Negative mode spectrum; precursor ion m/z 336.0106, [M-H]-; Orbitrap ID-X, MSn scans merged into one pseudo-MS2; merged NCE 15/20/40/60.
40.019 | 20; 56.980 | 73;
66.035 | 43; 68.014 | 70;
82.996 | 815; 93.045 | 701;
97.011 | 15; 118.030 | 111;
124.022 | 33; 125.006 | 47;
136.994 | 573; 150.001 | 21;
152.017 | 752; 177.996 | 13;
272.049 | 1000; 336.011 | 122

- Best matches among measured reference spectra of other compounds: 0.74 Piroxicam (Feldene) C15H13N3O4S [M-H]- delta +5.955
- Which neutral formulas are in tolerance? C15H12ClNO4S (+0.9 ppm), C14H12NO5PS (+1.5 ppm), C10H10Cl2F5N3 (+2.0 ppm), C13H11N3O4S2 (-3.6 ppm), C15H5FN5O2P (+4.1 ppm); 48 CHNOPSFCl formulas within 5 ppm
- Elemental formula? C13H11N3O4S2
- State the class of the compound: Carboxylic acids and derivatives / Amino acids, peptides, and analogues
- SMILES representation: CN1C(C(=O)Nc2ccccn2)=C(O)c2sccc2S1(=O)=O
- Library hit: tenoxicam
